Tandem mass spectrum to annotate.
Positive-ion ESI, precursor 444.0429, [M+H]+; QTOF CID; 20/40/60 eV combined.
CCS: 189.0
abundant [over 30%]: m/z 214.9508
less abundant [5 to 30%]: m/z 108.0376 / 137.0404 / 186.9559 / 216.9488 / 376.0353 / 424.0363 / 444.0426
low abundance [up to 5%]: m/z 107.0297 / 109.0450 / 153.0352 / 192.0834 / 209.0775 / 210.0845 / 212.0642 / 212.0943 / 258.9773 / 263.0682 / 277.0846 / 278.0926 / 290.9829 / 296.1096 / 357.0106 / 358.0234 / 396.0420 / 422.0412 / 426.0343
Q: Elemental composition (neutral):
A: C19H17BrF3NO3
Q: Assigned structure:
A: Cc1ccc(F)c(C(=O)N2CCOC(c3cccc(OC(F)F)c3)C2)c1Br
